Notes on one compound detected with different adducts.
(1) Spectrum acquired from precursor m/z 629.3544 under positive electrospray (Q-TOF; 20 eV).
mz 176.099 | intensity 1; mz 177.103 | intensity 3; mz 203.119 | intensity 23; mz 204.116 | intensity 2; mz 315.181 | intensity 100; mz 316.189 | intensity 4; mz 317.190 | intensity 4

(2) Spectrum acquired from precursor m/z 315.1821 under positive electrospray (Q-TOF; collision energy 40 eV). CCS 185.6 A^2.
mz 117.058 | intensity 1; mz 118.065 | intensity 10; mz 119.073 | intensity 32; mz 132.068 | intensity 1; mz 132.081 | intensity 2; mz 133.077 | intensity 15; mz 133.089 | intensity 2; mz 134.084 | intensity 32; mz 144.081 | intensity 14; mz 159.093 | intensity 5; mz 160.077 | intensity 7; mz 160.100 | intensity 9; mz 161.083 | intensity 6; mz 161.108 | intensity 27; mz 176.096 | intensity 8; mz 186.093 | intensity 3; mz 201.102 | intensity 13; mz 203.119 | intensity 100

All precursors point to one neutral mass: 314.1736 from 629.3544 as [2M+H]+, 314.1748 from 315.1821 as [M+H]+.
Proposed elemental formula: C17H22N4O2
What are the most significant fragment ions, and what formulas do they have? from the [2M+H]+ precursor, 315.181 C17H23N4O2+, 203.119 C12H15N2O+
Elucidated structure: CC(=O)N1CCc2cc(NC(C)c3nc(C(C)C)no3)ccc21
